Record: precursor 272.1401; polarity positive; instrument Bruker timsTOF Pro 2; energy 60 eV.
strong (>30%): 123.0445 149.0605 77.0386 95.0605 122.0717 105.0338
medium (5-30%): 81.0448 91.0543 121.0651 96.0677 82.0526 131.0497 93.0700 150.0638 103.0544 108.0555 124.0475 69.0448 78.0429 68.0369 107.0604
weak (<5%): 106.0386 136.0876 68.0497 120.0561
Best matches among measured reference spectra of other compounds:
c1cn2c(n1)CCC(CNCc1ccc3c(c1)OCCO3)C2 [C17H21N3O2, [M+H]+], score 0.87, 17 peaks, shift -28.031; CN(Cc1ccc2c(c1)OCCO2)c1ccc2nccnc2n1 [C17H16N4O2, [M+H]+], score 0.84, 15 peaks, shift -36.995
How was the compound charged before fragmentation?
[M+H]+
From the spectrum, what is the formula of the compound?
C15H17N3O2
Lost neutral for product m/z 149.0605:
C6H9N3
Identify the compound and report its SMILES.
c1cn2c(n1)CN(Cc1ccc3c(c1)OCCO3)CC2
